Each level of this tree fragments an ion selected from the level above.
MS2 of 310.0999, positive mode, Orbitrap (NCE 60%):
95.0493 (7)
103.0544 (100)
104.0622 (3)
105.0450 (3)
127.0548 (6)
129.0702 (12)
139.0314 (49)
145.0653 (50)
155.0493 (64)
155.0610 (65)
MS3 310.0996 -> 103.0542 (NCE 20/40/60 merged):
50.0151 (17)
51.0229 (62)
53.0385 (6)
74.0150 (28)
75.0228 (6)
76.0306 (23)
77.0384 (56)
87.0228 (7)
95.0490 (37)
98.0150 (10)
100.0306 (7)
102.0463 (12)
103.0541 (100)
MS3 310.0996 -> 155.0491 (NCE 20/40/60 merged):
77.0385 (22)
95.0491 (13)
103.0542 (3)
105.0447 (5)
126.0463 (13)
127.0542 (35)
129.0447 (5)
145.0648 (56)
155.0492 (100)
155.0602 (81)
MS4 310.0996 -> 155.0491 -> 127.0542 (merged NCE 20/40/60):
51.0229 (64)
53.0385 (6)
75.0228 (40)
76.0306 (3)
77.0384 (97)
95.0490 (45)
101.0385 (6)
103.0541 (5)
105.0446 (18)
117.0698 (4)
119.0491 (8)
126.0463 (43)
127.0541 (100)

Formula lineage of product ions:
C19H17ClNO+ -(C11H10ClNO)-> C8H7+
C19H17ClNO+ -(C8H10ClN)-> C11H7O+ -(CO)-> C10H7+
Question: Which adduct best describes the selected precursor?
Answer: [M+H]+
Question: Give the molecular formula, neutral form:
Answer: C19H16ClNO
Question: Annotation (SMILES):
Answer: c1cccc2c(C(=O)NCCc3cccc(Cl)c3)cccc12
Question: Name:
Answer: N-[2-(3-chlorophenyl)ethyl]-1-naphthamide
